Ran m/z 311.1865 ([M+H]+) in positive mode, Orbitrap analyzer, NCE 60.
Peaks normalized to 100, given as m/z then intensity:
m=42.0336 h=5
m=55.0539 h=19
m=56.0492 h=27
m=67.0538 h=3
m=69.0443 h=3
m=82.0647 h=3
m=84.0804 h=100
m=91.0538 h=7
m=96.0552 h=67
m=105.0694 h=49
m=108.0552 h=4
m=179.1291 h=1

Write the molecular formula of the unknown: C18H22N4O
Any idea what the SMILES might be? O=C(CCc1ccccc1)N1CCC(Nc2ccncn2)CC1
